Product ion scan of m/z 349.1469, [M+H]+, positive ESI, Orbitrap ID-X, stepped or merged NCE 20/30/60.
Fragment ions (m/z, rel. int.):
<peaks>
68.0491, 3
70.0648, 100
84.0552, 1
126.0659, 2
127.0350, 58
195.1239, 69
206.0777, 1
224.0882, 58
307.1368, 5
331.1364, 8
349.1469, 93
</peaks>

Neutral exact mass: 348.1398. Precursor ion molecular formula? C17H19F2N4O2+. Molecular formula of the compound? C17H18F2N4O2. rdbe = 10. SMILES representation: CC(=O)Nc1cnn(C2CCN(C(=O)Cc3ccc(F)cc3F)C2)c1. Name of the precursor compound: N-(1-{1-[2-(2,4-difluorophenyl)acetyl]pyrrolidin-3-yl}-1H-pyrazol-4-yl)acetamide.
